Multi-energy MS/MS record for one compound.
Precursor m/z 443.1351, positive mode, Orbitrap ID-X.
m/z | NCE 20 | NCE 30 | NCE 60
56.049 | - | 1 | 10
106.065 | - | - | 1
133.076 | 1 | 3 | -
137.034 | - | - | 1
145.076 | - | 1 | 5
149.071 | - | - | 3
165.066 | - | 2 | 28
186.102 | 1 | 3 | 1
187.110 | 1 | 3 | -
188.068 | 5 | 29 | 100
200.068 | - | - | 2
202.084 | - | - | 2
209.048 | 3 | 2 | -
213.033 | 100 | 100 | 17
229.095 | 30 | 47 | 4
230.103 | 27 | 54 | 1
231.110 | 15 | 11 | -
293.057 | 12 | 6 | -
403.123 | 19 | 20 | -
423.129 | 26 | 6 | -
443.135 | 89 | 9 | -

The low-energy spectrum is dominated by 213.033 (C8H9N2O3S+), the high-energy spectrum by 188.068 (C9H9F3N+).
{"adduct": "[M+H]+", "fragments": "423.129 C19H21F2N4O3S+, 403.123 C19H20FN4O3S+, 293.057 C11H12F3N2O2S+, 231.110 C11H14F3N2+, 229.095 C11H12F3N2+, 213.033 C8H9N2O3S+, 188.068 C9H9F3N+", "formula": "C19H21F3N4O3S", "name": "8-({4-[3-(TRIFLUOROMETHYL)PHENYL]PIPERAZIN-1-YL}SULFONYL)-1H,2H,3H,4H,5H-PYRROLO[1,2-A][1,4]DIAZEPIN-1-ONE", "smiles": "O=C1NCCCn2cc(S(=O)(=O)N3CCN(c4cccc(C(F)(F)F)c4)CC3)cc21"}
